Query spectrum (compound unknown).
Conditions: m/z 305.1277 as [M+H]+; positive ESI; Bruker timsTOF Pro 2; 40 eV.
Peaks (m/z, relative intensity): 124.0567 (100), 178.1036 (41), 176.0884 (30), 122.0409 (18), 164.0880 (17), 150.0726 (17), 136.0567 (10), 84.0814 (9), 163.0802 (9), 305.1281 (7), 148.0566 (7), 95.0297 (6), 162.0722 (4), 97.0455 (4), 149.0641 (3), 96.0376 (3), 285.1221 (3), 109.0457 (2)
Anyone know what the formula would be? C14H16F4N2O
Structural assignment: C(=O)(CC(F)(F)F)NCC1CCN(c2ccc(F)cc2)C1
